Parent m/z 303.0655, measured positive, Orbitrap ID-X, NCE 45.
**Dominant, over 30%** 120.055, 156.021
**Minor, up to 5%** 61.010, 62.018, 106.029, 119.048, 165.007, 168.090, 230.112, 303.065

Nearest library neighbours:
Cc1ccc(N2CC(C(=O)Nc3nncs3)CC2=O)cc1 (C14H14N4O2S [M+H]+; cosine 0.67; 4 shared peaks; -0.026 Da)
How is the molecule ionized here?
[M+H]+
Mass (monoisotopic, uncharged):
302.0571
Write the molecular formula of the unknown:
C14H11ClN4O2
Write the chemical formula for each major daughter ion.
156.021 C7H7ClNO+; 120.055 C6H6N3+; 106.029 C6H4NO+
What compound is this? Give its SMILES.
COc1ccc(NC(=O)c2ccc3nccn3n2)cc1Cl
